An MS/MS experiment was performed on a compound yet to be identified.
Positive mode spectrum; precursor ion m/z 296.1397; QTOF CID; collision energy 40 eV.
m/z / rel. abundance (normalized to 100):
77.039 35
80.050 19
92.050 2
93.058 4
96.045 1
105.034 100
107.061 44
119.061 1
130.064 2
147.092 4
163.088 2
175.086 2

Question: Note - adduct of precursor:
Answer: [M+H]+
Question: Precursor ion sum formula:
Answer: C17H18N3O2+
Question: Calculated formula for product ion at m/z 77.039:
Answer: C6H5+
Question: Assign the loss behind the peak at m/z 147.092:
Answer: C8H7NO2
Question: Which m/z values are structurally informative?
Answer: 105.034 = benzoyl; 77.039 = phenyl
Question: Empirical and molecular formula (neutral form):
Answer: C17H17N3O2
Question: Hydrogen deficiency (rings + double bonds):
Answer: 11
Question: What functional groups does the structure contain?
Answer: amide, benzene ring, pyridine
Question: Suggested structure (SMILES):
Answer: c1cnccc1CNC(=O)C1CCN1C(=O)c1ccccc1
